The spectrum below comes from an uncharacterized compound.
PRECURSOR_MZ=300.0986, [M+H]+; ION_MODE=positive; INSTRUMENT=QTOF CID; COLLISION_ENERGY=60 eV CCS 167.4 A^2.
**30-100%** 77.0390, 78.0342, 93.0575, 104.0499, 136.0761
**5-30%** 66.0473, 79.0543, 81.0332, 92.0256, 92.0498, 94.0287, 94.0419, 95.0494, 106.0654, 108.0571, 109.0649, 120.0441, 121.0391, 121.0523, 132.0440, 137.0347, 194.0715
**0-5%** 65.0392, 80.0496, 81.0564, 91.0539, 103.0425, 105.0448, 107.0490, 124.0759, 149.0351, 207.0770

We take [M+H]+, so the intact neutral weighs 300.0986 - 1.0073 = 299.0913 Da.
Candidates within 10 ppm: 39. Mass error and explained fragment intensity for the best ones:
C12H14FN3O5 -1.4 ppm, 98%
C15H13N3O4 +2.4 ppm, 100%
C9H14N7O3P +5.8 ppm, 100%
C13H10FN7O -5.9 ppm, 99%
C10H11F2N7O2 -9.7 ppm, 100%
Parsimony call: C15H13N3O4 (+2.4 ppm, RDBE 11) beats C9H14N7O3P, which covers the fragments equally but needs more heteroatom kinds.
Explaining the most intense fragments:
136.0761 C8H10NO+, loss of C7H4N2O3
121.0523 C7H7NO+, loss of C8H7N2O3
109.0649 C7H9O+, loss of C8H5N3O3
104.0499 C7H6N+, loss of C8H8N2O4
93.0575 C6H7N+, loss of C9H7N2O4
78.0342 C5H4N+, loss of C10H10N2O4
77.0390 C6H5+, loss of C9H9N3O4; phenyl
Likely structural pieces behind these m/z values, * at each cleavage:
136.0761 *CC(=O)Nc1cccc(*)c1
121.0523 *Nc1cccc(OC)c1
109.0649 *c1cccc(OC)c1
93.0575 *Nc1cccc(*)c1
Pretty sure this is COc1cccc(NC(=O)Cn2c(=O)oc3cccnc32)c1 - formula checks out as C15H13N3O4.
